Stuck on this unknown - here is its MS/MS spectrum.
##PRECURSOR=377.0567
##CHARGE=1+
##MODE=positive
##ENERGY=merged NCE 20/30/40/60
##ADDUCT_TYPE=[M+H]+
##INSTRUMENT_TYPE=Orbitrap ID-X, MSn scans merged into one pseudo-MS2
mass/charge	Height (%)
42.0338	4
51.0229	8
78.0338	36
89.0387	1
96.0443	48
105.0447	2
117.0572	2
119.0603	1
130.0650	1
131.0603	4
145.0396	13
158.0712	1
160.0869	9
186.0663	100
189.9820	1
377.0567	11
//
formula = C17H14Cl2N4O2
smiles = COc1c(Cl)cc(NC(=O)c2cnn(-c3ccccn3)c2C)cc1Cl
name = N-(3,5-dichloro-4-methoxyphenyl)-5-methyl-1-(pyridin-2-yl)-1H-pyrazole-4-carboxamide
